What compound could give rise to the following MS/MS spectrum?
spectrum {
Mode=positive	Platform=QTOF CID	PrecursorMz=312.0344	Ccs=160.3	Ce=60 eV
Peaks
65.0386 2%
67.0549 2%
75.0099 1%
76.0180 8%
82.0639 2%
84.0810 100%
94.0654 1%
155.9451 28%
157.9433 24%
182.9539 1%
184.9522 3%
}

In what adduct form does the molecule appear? [M+H]+. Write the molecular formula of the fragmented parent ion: C12H15BrN3O2+. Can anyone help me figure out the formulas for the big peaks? 155.9451 C5H3BrN+; 84.0810 C5H10N+; 76.0180 C5H2N+. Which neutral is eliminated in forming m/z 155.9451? C7H12N2O2. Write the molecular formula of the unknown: C12H14BrN3O2. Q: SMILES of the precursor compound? O=C(NC1CCCCNC1=O)c1ccc(Br)cn1.
